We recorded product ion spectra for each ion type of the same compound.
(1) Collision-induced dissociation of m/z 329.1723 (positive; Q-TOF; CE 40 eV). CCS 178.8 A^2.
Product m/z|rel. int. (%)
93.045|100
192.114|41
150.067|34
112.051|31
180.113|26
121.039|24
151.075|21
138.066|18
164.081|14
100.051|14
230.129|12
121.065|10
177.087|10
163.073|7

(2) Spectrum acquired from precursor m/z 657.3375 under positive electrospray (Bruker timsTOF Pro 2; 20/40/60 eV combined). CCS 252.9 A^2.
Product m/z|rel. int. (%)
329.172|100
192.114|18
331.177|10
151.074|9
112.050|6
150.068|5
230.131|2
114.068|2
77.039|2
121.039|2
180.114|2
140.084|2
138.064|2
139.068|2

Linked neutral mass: 328.1650 from 329.1723 as [M+H]+, 328.1651 from 657.3375 as [2M+H]+
Formula: C16H20N6O2
Fragments: from the [M+H]+ precursor, 192.114 C10H14N3O+; 180.113 C9H14N3O+; 150.067 C7H8N3O+; 112.051 C4H6N3O+; 93.045 C5H5N2+
Smiles: [nH]1nc(C2C(C3CC3)CCN2C(=O)c2nccc(C)n2)n(C)c1=O
